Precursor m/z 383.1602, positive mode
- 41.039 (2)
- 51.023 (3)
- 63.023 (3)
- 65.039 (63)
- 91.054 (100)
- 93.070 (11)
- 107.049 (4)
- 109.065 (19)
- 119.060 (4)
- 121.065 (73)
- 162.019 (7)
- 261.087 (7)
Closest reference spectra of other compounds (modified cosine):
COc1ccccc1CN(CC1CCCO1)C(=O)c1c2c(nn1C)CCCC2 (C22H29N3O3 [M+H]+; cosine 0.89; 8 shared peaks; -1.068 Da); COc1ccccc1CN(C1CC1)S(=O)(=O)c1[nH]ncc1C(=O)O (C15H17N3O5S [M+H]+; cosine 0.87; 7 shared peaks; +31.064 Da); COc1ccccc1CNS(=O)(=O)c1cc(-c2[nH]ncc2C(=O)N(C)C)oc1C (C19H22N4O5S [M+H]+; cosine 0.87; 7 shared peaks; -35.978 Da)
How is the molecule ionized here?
[M+H]+
Mass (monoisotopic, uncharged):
382.1529
Elemental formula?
C21H22N2O5
Fragment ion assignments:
121.065 C8H9O+, 109.065 C7H9O+, 93.070 C7H9+, 91.054 C7H7+, 65.039 C5H5+
Number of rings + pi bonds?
12
Functional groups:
amide, methoxy, benzene ring
Deduced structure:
COc1ccccc1CN(CC1CCCO1)C(=O)c1cccc2[nH]c(=O)oc12
Instrument:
Orbitrap ID-X, MSn scans merged into one pseudo-MS2
Energy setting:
NCE 15/20/40/60 merged
